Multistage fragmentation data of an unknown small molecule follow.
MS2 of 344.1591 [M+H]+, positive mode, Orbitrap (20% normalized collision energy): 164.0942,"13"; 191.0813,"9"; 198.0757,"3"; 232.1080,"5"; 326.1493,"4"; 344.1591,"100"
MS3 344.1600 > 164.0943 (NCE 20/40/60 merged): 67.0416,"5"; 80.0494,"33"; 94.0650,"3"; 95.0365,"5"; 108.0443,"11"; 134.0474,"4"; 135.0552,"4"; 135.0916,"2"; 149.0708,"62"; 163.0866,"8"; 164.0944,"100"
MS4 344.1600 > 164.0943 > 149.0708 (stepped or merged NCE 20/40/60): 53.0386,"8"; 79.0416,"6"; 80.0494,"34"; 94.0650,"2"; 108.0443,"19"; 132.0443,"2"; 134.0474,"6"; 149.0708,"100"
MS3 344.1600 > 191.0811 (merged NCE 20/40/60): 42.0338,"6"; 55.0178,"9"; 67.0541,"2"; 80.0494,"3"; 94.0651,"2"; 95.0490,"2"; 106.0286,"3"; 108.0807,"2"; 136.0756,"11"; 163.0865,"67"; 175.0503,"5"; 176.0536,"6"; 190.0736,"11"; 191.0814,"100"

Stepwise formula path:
C18H22N3O4+ -(C9H10NO3)-> C9H12N2O+ -(CH3)-> C8H9N2O+
C18H22N3O4+ -(C8H11NO2)-> C10H11N2O2+
formula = C18H21N3O4
smiles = CN1CCOc2ccc(NC(=O)c3coc(C4CCOCC4)n3)cc21
